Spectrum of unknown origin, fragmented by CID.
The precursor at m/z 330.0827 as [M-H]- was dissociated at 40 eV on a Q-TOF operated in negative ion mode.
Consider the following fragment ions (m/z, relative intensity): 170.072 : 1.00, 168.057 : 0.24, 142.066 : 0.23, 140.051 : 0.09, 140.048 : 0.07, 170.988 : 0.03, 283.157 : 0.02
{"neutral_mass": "331.0903", "precursor_ion": "C15H13FN5OS-", "fragments": "170.072 C10H8N3-; 168.057 C10H6N3-; 142.066 C10H8N-", "formula": "C15H14FN5OS", "rdbe": "11", "groups": "urea, benzene ring, pyrazole, thiazole, aryl fluoride", "smiles": "N(C(=O)NCc1nccs1)c1ccnn1Cc1ccccc1F"}
